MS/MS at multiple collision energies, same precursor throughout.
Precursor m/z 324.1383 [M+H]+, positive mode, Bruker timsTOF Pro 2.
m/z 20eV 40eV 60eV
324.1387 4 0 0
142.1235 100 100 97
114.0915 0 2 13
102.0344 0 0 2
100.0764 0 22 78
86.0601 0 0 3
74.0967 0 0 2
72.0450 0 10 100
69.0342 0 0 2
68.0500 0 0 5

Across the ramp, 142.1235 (C8H16NO+) is the base peak at the low end and 72.0450 (C3H6NO+) at the high end.
Question: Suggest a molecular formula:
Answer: C15H21N3O3S
Question: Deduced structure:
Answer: CCN(CC)C(=O)CCCNS(=O)(=O)c1ccccc1C#N
